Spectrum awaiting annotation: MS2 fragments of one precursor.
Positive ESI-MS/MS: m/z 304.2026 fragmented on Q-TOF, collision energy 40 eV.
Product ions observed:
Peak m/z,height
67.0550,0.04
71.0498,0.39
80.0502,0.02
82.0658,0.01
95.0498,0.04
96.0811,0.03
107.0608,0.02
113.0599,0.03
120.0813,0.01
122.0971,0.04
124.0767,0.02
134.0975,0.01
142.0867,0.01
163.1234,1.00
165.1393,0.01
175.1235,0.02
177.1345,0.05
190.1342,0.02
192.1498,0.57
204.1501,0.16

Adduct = [M+H]+
Fragments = 204.1501 C12H18N3+, 192.1498 C11H18N3+, 163.1234 C10H15N2+, 122.0971 C8H12N+, 113.0599 C6H9O2+, 95.0498 C6H7O+, 71.0498 C4H7O+, 67.0550 C5H7+
Formula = C17H25N3O2
Groups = carboxylic acid; tertiary amine; pyrimidine
Smiles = C1c2cnc(C(C)(C)C)nc2CCN1CC1(CC(=O)O)CC1
